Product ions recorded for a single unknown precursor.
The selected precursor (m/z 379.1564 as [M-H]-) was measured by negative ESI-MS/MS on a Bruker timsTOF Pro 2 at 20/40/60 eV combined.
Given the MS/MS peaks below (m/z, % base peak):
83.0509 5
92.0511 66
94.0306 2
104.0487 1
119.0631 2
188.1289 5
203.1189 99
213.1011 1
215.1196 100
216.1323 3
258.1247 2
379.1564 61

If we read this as [M-H]-, the neutral should be 379.1564 + 1.0073 = 380.1637 Da.
97 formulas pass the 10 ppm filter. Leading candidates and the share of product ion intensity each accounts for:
C16H24N6O3S +1.6 ppm, 100%
C11H19F3N10O2 -2.0 ppm, 100%
C21H21FN4O2 -3.1 ppm, 100%
The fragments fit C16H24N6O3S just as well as C21H21FN4O2, but the true formula is C21H21FN4O2 (-3.1 ppm, RDBE 13).
The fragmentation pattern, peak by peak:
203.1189 C12H15N2O-, loss of C9H5FN2O
92.0511 C6H6N-, loss of C15H14FN3O2
83.0509 C5H7O-, loss of C16H13FN4O
Annotation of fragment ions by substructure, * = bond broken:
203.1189 *N1CCCC(C(=O)Nc2ccccc2)C1
92.0511 *Nc1ccccc1
What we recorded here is 1-{[3-(4-fluorophenyl)-1,2,4-oxadiazol-5-yl]methyl}-N-phenylpiperidine-3-carboxamide, with formula C21H21FN4O2 and SMILES O=C(Nc1ccccc1)C1CCCN(Cc2nc(-c3ccc(F)cc3)no2)C1.
